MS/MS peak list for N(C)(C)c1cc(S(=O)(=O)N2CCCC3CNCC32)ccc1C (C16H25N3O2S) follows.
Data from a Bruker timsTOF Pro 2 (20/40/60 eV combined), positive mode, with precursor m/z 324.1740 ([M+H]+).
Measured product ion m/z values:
324.174 100 C16H26N3O2S+
134.097 23 C9H12N+
96.081 20 C6H10N+
84.081 9 C5H10N+
94.066 9 C6H8N+
119.073 7 C8H9N+
118.066 7 C8H8N+
Ion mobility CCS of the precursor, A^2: 179.8
